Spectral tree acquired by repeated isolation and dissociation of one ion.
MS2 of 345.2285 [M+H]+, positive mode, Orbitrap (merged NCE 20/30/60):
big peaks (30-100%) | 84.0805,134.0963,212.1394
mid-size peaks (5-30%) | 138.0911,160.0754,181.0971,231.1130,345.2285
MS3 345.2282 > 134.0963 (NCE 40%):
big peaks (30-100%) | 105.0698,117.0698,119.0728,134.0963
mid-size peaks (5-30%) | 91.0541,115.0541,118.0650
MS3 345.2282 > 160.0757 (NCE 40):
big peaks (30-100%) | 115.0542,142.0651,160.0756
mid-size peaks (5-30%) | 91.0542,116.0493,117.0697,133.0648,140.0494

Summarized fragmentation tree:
C19H29N4O2+ -(C10H17N3O2)-> C9H12N+
C19H29N4O2+ -(C9H19N3O)-> C10H10NO+
Give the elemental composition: C19H28N4O2. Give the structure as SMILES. CNC1CCCN(C(=O)CCNC(=O)N2CCc3ccccc3C2)C1.
